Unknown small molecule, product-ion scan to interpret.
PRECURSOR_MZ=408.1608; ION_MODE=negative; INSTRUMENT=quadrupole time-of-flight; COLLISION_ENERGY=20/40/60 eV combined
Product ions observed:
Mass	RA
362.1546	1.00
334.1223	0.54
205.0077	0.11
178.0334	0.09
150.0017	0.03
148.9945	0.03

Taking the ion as [M+HCOO]-, the neutral mass is 408.1608 - 44.9982 = 363.1626 Da.
Within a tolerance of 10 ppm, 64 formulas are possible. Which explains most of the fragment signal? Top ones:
C18H25N3O3S +2.6 ppm, 100%
C15H23F2N3O5 +5.6 ppm, 100%
C11H25F3N5O3P -5.8 ppm, 100%
Equally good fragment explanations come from C18H25N3O3S and C15H23F2N3O5. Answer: C18H25N3O3S, with +2.6 ppm error and RDBE 8.
Main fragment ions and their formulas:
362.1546 C18H24N3O3S-, loss of formic acid from the adduct (CH2O2)
334.1223 C16H20N3O3S-, loss of C3H6O2 (methyl acetate or propionic acid)
205.0077 C9H5N2O2S-, loss of C10H21NO3
178.0334 C9H8NOS-, loss of C10H18N2O4
150.0017 C7H4NOS-, loss of C12H22N2O4
Matched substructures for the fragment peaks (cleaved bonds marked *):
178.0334 *c1ccc2c(c1)NC(=O)CCS2
Everything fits COCC1(CNC(=O)c2ccc3c(c2)NC(=O)CCS3)CCNCC1, a C18H25N3O3S molecule.
